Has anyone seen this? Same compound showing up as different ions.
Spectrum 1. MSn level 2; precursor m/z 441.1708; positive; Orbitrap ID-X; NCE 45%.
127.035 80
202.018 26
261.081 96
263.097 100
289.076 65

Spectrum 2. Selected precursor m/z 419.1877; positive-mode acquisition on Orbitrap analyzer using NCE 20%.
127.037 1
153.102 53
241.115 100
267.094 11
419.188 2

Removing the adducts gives 418.1816 from 441.1708 as [M+Na]+, 418.1804 from 419.1877 as [M+H]+.
FORMULA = C21H24F2N4O3
FRAGMENTS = from the [M+Na]+ precursor, 263.097 C12H14F2N2NaO+; 261.081 C12H12F2N2NaO+; 127.035 C7H5F2+
SMILES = C1CCCc2c(CNC(=O)NC3CCCN(Cc4ccc(F)cc4F)C3=O)noc21
